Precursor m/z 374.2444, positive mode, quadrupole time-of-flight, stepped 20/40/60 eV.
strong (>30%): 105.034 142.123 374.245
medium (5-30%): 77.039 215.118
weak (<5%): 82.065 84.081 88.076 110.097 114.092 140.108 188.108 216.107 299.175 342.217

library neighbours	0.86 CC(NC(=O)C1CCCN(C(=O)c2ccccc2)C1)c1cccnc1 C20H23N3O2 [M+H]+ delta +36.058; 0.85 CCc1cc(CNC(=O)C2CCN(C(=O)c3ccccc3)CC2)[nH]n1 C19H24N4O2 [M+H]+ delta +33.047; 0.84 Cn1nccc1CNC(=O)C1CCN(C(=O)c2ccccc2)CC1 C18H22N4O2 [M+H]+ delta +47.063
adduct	[M+H]+
neutral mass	373.2365
formula	C21H31N3O3
diagnostic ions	105.034 = benzoyl; 84.081 = tetrahydropyridinium (piperidine type); 77.039 = phenyl
groups	amide, methoxy, tertiary amine, benzene ring, piperidine
smiles	COCCN1CCC(NC(=O)C2CCCN(C(=O)c3ccccc3)C2)CC1
